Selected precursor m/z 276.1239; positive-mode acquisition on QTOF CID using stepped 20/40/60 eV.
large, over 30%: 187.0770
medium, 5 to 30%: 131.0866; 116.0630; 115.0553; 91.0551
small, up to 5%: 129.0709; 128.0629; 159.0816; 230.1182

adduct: [M+H]+
formula: C15H17NO4
rdbe: 8
groups: carboxylic acid; amide; benzene ring; furan
smiles: Cc1ccc(C)c2c(C)c(C(=O)NC(C)C(=O)O)oc12
name: (2S)-2-[(3,4,7-trimethyl-1-benzofuran-2-yl)formamido]propanoic acid
